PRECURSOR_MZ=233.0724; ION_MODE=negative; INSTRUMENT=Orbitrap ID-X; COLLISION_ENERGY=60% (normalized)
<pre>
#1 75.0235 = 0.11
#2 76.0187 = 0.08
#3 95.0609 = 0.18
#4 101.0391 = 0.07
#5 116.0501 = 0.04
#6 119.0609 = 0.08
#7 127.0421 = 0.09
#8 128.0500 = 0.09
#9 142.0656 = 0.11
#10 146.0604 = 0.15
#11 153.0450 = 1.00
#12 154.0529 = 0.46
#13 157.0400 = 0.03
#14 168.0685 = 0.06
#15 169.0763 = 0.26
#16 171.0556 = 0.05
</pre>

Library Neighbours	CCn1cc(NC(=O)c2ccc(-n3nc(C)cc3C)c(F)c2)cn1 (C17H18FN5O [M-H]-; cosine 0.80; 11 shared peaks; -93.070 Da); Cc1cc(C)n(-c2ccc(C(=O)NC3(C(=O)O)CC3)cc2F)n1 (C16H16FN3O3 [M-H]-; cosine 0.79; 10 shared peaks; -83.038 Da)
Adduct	[M-H]-
Candidate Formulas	C9H15ClF4 (-0.7 ppm), C15H10N2O (+1.6 ppm), C12H11FN2O2 (-3.3 ppm), C7H14N4O3S (+4.3 ppm); 6 CHNOPSFCl formulas within 5 ppm
Formula	C12H11FN2O2
Rdbe	8
Smiles	c1cc(C(=O)O)cc(F)c1-n1nc(C)cc1C
Name	4-(3,5-dimethyl-1H-pyrazol-1-yl)-3-fluorobenzoic acid
